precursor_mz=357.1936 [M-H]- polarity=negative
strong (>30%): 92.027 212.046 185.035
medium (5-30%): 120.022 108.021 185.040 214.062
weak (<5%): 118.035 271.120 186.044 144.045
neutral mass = 358.2005
candidate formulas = C19H26N4O3 (+1.1 ppm), C17H23FN8 (-5.8 ppm), C14H32F2N4S2 (-7.7 ppm), C16H30N4O3S (-8.3 ppm); 45 CHNOPSFCl formulas within 10 ppm
formula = C19H26N4O3
precursor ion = C19H25N4O3-
fragments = 271.120 C14H15N4O2-; 214.062 C11H8N3O2-; 212.046 C11H6N3O2-; 186.044 C10H6N2O2-; 185.035 C10H5N2O2-; 120.022 C5H2N3O-; 108.021 C4H2N3O-; 92.027 C4H2N3-
smiles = CN(C)CCn1cc(NC(=O)c2ccc(OCC3CCCO3)cc2)cn1
instrument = Bruker timsTOF Pro 2
collision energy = 60 eV
ccs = 207.9
